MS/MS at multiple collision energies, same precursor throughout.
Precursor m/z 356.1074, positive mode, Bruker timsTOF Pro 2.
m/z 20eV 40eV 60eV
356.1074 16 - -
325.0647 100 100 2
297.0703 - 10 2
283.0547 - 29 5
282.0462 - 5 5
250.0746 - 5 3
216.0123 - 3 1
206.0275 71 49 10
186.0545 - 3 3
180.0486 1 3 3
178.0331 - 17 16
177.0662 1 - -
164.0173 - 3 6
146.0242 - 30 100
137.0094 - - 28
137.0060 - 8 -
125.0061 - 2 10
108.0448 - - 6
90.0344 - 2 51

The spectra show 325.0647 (C17H13N2O3S+) as the strongest signal at low energy, with 146.0242 (C8H4NO2+) taking its place at high energy.
adduct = [M+H]+
formula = C18H17N3O3S
smiles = CNC(=O)c1ccccc1NC(=O)c1sc(-c2ccc(C)o2)nc1C
name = 4-methyl-N-[2-(methylcarbamoyl)phenyl]-2-(5-methylfuran-2-yl)-1,3-thiazole-5-carboxamide
